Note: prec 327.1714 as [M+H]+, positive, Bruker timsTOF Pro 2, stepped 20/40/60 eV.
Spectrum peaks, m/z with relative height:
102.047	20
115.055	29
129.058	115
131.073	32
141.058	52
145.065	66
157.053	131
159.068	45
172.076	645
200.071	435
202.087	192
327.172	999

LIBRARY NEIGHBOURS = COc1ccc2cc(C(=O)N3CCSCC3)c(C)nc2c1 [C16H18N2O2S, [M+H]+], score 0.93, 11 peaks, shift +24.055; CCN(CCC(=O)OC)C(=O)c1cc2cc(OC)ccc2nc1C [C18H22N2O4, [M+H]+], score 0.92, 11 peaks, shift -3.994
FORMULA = C19H22N2O3
SMILES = COc1ccc2cc(C(=O)N3CCC4(CCOC4)C3)c(C)nc2c1
